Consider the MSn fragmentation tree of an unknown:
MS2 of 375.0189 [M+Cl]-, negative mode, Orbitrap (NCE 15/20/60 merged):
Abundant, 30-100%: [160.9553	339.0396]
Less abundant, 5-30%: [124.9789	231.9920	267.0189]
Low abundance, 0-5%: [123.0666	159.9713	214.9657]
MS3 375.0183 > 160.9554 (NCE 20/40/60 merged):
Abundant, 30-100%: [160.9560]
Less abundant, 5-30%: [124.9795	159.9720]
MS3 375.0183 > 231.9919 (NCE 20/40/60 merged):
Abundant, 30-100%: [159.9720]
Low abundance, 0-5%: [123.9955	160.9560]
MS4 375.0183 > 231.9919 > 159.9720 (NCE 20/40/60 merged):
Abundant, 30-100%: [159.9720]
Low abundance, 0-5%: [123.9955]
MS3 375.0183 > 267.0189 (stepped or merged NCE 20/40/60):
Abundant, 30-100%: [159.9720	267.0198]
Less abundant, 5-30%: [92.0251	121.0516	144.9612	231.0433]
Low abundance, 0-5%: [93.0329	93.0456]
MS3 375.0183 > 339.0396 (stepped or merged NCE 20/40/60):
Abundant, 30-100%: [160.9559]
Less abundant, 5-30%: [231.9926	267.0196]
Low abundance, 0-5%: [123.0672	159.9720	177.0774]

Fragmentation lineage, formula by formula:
C14H14Cl3N4O2- -(ClH)-> C14H13Cl2N4O2-
1. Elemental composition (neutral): C14H14Cl2N4O2
2. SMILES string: CC(Oc1cc(Cl)ccc1Cl)C(=O)NN=Cc1ccnn1C
